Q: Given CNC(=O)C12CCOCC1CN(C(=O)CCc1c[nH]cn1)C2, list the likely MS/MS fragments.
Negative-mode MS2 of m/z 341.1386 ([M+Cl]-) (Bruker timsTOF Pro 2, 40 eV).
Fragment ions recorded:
121.0402:100 154.0558:24 183.1135:22 266.1017:18 306.1639:18 68.9959:14
